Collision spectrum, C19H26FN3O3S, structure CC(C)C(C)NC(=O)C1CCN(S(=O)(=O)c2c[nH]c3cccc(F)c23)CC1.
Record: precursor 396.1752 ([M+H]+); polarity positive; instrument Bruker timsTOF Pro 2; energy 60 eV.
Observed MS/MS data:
mz,intensity,formula
82.066,4,C5H8N+
84.081,15,C5H10N+
94.066,3,C6H8N+
95.029,2,
107.030,4,
112.076,14,C6H10NO+
122.040,3,
134.041,30,C8H5FN+
150.036,100,
163.058,5,
198.003,7,C8H5FNO2S+
Collision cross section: 189.4
